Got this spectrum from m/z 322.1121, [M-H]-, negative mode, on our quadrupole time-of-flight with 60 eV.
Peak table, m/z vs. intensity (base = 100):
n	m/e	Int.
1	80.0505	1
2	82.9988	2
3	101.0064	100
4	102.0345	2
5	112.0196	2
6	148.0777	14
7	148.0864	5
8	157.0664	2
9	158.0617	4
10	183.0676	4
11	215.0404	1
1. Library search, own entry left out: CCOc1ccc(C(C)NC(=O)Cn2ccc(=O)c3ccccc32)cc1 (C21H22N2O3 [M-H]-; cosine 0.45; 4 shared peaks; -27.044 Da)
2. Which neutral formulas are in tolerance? C16H21NO4S (+0.8 ppm), C13H22FNO5S (-2.8 ppm), C12H14F5N5 (+7.6 ppm); 44 CHNOPSFCl formulas within 10 ppm
3. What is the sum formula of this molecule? C16H21NO4S
4. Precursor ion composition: C16H20NO4S-
5. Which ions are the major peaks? 158.0617 C10H8NO-, 148.0777 C9H10NO-, 101.0064 C4H5OS-
6. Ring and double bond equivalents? 7
7. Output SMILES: CCc1ccccc1C(=O)N1CCC(C(=O)O)(S(C)=O)CC1
8. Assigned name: 1-(2-ethylbenzoyl)-4-methanesulfinylpiperidine-4-carboxylic acid
